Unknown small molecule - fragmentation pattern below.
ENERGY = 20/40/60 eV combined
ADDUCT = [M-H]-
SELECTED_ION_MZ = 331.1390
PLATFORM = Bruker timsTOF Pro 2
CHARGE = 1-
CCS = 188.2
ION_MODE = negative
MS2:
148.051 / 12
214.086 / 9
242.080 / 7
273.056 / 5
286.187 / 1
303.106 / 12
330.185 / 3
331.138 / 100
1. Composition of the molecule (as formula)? C14H19F3N4O2
2. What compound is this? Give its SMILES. CCOc1ccc(N2CCCC(C(=O)NCC(F)(F)F)C2)nn1
3. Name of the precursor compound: 1-(6-ethoxypyridazin-3-yl)-N-(2,2,2-trifluoroethyl)piperidine-3-carboxamide
